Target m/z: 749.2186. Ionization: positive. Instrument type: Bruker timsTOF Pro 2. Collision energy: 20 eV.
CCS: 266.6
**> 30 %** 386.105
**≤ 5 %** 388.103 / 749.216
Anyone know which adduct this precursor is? [2M+Na]+. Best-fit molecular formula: C18H21NO5S. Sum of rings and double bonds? 9.
